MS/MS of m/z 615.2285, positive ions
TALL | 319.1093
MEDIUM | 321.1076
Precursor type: [2M+Na]+. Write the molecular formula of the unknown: C14H20N2O3S. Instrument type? Bruker timsTOF Pro 2. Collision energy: 20 eV. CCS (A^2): 248.3.
